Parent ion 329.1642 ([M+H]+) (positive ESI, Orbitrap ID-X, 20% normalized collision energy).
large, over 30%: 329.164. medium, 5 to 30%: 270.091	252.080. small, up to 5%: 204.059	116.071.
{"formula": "C14H24N4O3S", "smiles": "CC(C)NS(=O)(=O)c1cnccc1N1CCN(CCO)CC1"}
